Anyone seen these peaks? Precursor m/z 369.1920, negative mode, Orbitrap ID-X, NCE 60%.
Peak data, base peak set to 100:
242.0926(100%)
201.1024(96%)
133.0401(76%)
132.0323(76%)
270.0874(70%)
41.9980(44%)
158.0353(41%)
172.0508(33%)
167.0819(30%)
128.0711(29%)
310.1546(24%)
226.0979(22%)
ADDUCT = [M-H]-
CANDIDATE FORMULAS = C13H31FN6OS2 (+2.2 ppm), C14H31ClN4O5 (+2.6 ppm), C20H26N4O3 (-3.3 ppm), C18H33F3S2 (+4.6 ppm); 29 CHNOPSFCl formulas within 5 ppm
FORMULA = C20H26N4O3
DIAGNOSTIC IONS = 41.9980 = cyanate
SMILES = CNC(=O)C1CCCCN1C(=O)c1ccc2c(c1)[nH]c(=O)n2C1CCCC1
